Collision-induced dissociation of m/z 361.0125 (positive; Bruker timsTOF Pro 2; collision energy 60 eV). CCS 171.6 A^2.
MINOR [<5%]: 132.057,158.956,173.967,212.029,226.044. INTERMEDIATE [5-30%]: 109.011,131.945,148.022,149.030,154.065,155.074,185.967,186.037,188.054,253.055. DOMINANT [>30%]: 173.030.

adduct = [M+H]+
neutral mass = 360.0044
precursor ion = C15H14BrN4S+
fragments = 188.054 C11H10NS+, 186.037 C11H8NS+, 185.967 C5H5BrN3+, 173.030 C10H7NS+, 148.022 C8H6NS+
formula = C15H13BrN4S
rdbe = 11
groups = aniline nitrogen, benzene ring, pyrrolidine, thiazole, pyrimidine, aryl bromide
smiles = Brc1cncnc1N1CCCC1c1nc2ccccc2s1
